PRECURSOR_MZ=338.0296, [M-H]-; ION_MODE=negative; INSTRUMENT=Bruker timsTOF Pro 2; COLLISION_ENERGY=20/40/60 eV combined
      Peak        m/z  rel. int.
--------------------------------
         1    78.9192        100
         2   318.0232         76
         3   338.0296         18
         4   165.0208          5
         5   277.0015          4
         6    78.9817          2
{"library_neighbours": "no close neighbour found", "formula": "C14H15BrFN3O", "neutral_losses": "FH (hydrogen fluoride) to 318.0232", "diagnostic_ions": "78.9192 = bromide", "groups": "amide, benzene ring, pyrazole, aryl fluoride, aryl bromide", "smiles": "Cc1nn(C)c(C)c1C(=O)Nc1ccc(Br)c(C)c1F"}
